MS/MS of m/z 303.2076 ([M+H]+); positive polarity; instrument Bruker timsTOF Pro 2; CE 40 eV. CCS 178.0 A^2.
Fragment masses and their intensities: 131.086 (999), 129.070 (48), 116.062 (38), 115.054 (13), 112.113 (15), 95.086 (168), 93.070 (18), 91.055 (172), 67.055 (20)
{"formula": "C18H26N2O2", "smiles": "c1cccc2c1CC(NC(=O)NC1CCC(CO)CC1)CC2"}
